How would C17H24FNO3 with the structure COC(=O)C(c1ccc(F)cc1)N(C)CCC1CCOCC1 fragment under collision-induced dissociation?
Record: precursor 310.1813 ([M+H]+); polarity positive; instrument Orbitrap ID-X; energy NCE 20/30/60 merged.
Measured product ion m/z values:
# +++ over 30%
109.0445 [C7H6F+] 139.0552 [C8H8FO+] 167.0504 [C9H8FO2+] 310.1813 [C17H25FNO3+]
# ++ 5 to 30%
91.0539 [C7H7+] 111.0602 [C7H8F+] 113.0961 [C7H13O+] 142.1227 [C8H16NO+]
